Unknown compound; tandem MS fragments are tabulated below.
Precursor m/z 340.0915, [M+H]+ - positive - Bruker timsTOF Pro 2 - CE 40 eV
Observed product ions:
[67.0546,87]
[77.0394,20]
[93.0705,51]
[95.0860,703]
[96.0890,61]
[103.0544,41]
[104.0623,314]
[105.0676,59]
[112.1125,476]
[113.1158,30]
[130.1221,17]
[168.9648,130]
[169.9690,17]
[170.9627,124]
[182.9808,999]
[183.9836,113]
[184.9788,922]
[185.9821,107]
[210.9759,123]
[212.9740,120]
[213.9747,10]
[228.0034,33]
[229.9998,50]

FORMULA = C16H22BrNO2
GROUPS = amide; alcohol; benzene ring; aryl bromide
SMILES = O=C(CCc1ccccc1Br)NCC1CCCC(O)C1
